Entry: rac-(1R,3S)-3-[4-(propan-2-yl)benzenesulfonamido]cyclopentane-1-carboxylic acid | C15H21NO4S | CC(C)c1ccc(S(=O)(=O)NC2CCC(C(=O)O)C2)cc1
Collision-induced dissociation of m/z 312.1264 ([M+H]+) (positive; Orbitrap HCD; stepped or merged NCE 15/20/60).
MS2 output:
67.0539 12 C5H7+
91.0538 98 C7H7+
117.0695 12 C9H9+
141.0697 12
183.0475 100 C9H11O2S+
234.0693 13
294.1159 73 C15H20NO3S+
